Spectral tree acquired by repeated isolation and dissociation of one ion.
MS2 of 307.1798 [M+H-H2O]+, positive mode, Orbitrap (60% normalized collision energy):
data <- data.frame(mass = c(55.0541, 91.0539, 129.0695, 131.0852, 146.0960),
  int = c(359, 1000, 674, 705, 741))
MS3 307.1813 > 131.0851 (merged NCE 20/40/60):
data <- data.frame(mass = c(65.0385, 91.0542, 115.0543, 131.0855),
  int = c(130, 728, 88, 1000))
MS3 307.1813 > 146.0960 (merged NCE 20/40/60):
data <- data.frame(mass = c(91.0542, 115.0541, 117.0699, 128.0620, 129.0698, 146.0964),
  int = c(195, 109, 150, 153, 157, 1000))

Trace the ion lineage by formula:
C20H23N2O+ -(C10H12N2O)-> C10H11+
C20H23N2O+ -(C10H11NO)-> C10H12N+
- Empirical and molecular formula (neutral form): C20H24N2O2
- Compound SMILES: CC(O)c1ccc(CNC(=O)N2CCC(c3ccccc3)C2)cc1
